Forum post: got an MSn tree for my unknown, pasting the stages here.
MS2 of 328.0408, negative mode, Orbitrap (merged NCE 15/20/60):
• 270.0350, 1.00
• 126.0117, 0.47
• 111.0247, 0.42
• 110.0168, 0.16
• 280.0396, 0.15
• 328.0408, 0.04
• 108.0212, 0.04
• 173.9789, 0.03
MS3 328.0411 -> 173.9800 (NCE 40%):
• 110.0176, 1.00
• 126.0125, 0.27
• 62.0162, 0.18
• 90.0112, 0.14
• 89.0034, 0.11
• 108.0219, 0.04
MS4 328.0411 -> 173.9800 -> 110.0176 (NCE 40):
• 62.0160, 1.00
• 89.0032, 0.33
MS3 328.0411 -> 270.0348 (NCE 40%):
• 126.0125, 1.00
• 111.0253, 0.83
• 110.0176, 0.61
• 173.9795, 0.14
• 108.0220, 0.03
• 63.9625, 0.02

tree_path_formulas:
C12H11FN3O5S- -(C6H8N3O2)-> C6H3FO3S- -(O2S)-> C6H3FO-
C12H11FN3O5S- -(C2H2O2)-> C10H9FN3O3S-
Adduct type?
[M-H]-
What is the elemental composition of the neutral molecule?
C12H12FN3O5S
Predicted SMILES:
Fc1cc(S(=O)(=O)Nc2ccn(C)n2)ccc1OCC(=O)O
Identify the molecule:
2-{2-fluoro-4-[(1-methyl-1H-pyrazol-3-yl)sulfamoyl]phenoxy}acetic acid
